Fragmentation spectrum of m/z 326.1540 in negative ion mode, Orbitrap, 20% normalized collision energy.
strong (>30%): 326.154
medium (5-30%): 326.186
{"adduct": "[M-H]-", "formula": "C15H25N3O3S"}
